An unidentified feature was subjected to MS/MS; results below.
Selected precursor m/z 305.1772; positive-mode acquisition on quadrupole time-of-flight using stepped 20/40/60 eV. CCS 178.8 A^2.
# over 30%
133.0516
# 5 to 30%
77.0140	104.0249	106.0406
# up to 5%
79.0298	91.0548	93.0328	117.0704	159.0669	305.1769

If [M+H]+ is correct, the neutral compound is 305.1772 - 1.0073 = 304.1699 Da.
Mass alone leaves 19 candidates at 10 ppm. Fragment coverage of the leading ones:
C16H21FN4O -0.1 ppm, 99%
C19H20N4 +3.7 ppm, 99%
C9H18F2N10 +5.0 ppm, 25%
C16H24N4S -7.4 ppm, 99%
Candidate C19H20N4 preferred (+3.7 ppm, RDBE 12); candidates such as C16H24N4S achieve the same coverage only with more heteroatom kinds.
Here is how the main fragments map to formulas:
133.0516 C6H5N4+, loss of C13H16
106.0406 C5H4N3+, loss of C14H17N
104.0249 C5H2N3+, loss of C14H19N
79.0298 C4H3N2+, loss of C15H18N2
77.0140 C4HN2+, loss of C15H20N2
Which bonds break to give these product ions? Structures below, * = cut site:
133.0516 *CN(*)c1cnc(C#N)cn1
106.0406 *c1cnc(C#N)cn1
104.0249 *c1cnc(C#N)cn1
79.0298 *c1cnc(*)cn1
Solution: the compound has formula C19H20N4 and SMILES N#Cc1cnc(N2CC3(CCCCC3)C2c2ccccc2)cn1.
